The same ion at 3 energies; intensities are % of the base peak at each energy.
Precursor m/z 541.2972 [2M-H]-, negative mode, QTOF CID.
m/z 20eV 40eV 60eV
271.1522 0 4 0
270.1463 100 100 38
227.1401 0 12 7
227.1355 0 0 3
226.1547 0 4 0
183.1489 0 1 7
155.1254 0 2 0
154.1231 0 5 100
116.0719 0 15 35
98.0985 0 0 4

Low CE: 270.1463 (C12H20N3O4-) most intense. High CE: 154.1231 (C9H16NO-) most intense.
Q: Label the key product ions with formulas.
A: 270.1463 C12H20N3O4-; 227.1401 C11H19N2O3-; 154.1231 C9H16NO-; 116.0719 C5H10NO2-
Q: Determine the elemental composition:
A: C12H21N3O4
Q: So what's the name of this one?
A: 2-[1-(1-carbamoylpiperidin-3-yl)-N-(propan-2-yl)formamido]acetic acid
Q: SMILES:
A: CC(C)N(CC(=O)O)C(=O)C1CCCN(C(N)=O)C1
